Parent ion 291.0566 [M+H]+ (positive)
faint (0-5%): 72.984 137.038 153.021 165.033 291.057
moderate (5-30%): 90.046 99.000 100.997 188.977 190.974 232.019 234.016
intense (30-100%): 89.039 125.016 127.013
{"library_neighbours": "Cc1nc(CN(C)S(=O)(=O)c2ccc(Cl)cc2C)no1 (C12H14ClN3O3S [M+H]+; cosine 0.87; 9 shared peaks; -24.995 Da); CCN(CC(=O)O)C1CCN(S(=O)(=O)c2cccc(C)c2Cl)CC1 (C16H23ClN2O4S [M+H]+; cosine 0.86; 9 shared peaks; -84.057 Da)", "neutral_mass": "290.0492", "candidate_formulas": "C11H15ClN2O3S (+0.5 ppm), C9H17ClFO5P (+2.4 ppm), C9H20ClO4PS (-5.2 ppm), C8H14Cl2F2N4O (-6.7 ppm), C7H11ClN8OS (+9.7 ppm); 63 CHNOPSFCl formulas within 10 ppm", "formula": "C11H15ClN2O3S", "fragments": "232.019 C9H11ClNO2S+, 188.977 C7H6ClO2S+, 125.016 C7H6Cl+, 90.046 C7H6+, 89.039 C7H5+", "diagnostic_ions": "125.016 = chlorobenzyl", "groups": "amide; sulfonamide; benzene ring; aryl chloride", "smiles": "CNC(=O)CN(C)S(=O)(=O)c1ccc(Cl)cc1C", "name": "N-methyl-2-(N-methyl-4-chloro-2-methylbenzenesulfonamido)acetamide", "instrument": "Bruker timsTOF Pro 2", "collision_energy": "stepped 20/40/60 eV", "ccs": "161.2"}
